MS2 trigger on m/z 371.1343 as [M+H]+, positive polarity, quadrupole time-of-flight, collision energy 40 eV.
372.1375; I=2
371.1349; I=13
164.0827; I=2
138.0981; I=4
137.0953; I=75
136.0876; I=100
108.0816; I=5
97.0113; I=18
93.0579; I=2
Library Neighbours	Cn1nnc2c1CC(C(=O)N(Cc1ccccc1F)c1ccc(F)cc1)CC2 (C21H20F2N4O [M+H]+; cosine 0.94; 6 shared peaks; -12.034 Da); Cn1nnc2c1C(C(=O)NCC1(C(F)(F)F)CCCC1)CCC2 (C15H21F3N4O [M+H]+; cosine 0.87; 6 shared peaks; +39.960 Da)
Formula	C19H19FN4OS
Smiles	Cn1nnc2c1CC(C(=O)N(Cc1cccs1)c1ccc(F)cc1)CC2
